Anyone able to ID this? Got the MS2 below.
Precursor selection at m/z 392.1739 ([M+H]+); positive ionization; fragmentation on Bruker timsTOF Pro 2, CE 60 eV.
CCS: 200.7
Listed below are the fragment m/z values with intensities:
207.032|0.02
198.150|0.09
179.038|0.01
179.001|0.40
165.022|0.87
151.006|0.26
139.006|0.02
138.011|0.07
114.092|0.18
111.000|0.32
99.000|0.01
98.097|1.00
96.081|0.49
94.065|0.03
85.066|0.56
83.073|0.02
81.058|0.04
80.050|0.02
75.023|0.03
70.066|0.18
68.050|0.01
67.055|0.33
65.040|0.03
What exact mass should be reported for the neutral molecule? 391.1663
Parent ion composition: C20H27ClN3O3+
Can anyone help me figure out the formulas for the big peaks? 179.001 C8H4ClN2O+; 165.022 C8H6ClN2+; 151.006 C7H4ClN2+; 111.000 C6H4Cl+; 98.097 C6H12N+; 96.081 C6H10N+; 85.066 C5H9O+; 67.055 C5H7+
Assignment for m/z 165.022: C8H6ClN2+
m/z 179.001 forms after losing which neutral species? C12H23NO2
What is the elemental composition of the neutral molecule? C20H26ClN3O3
Sum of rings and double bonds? 9
Detected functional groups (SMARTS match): tertiary amine, benzene ring, piperidine, aryl chloride
Write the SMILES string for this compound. Clc1ccc(-c2noc(CCN3CCC(OCC4CCCO4)CC3)n2)cc1
